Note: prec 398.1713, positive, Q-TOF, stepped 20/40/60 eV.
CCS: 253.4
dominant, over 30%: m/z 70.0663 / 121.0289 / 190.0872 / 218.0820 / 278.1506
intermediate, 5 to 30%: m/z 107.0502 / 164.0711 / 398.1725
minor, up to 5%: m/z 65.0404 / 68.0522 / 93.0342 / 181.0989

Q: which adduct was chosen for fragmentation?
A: [M+H]+
Q: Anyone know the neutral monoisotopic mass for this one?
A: 397.1638
Q: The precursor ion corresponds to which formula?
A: C21H24N3O5+
Q: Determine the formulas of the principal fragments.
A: 278.1506 C14H20N3O3+, 218.0820 C12H12NO3+, 190.0872 C11H12NO2+, 121.0289 C7H5O2+, 70.0663 C4H8N+
Q: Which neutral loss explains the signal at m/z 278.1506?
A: C7H4O2
Q: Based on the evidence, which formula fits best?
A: C21H23N3O5
Q: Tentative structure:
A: NC(=O)COc1cccc(CNC(=O)C2CCCN2C(=O)c2ccccc2O)c1
